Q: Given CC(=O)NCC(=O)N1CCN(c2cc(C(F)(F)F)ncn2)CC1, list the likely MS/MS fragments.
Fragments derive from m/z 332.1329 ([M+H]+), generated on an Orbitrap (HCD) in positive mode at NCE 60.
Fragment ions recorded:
```text
Peak: 43.0178 / 2 (C2H3O+)
Peak: 44.0495 / 5 (C2H6N+)
Peak: 56.0494 / 4 (C3H6N+)
Peak: 70.0650 / 5 (C4H8N+)
Peak: 72.0442 / 12 (C3H6NO+)
Peak: 98.0599 / 5 (C5H8NO+)
Peak: 100.0392 / 3 (C4H6NO2+)
Peak: 127.0864 / 4 (C6H11N2O+)
Peak: 163.0475 / 4
Peak: 190.0584 / 100 (C7H7F3N3+)
Peak: 216.0741 / 12 (C9H9F3N3+)
Peak: 233.1007 / 31 (C9H12F3N4+)
```
